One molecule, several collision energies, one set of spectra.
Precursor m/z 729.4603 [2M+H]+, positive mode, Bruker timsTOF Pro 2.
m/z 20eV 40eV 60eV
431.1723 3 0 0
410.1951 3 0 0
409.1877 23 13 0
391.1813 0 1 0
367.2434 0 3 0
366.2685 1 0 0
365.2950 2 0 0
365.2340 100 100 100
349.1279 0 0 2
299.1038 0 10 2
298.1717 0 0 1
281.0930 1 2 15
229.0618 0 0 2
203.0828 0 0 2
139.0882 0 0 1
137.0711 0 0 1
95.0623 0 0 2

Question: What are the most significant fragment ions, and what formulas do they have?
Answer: 365.2340 C22H29N4O+
Question: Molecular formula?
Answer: C22H28N4O
Question: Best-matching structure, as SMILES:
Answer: CCc1cccc2c(C3CCN(C(=O)CCc4cncn4C)CC3)c[nH]c12
